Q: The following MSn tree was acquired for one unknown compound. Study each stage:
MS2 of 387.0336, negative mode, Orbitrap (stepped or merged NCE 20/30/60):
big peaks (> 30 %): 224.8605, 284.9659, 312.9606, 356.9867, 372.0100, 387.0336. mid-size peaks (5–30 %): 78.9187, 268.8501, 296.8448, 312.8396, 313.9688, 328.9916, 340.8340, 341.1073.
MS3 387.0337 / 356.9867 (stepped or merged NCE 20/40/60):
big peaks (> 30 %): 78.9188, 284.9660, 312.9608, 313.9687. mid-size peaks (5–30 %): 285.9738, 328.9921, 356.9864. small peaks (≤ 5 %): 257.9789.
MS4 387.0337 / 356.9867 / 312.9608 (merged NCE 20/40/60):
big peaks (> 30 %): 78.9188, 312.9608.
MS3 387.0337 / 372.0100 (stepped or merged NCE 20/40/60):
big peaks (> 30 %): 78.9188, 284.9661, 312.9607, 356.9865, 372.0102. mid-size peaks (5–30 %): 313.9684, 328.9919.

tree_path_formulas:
C18H16BrN2O3-, minus C2H6 gives C16H10BrN2O3-, minus C2H4O gives C14H6BrN2O2-
C18H16BrN2O3-, minus CH3 gives C17H13BrN2O3-
Adduct: [M-H]-
Formula: C18H17BrN2O3
Smiles: COc1cc(Nc2ccnc3ccc(Br)cc23)cc(OC)c1OC
Name: SGC-GAK-1
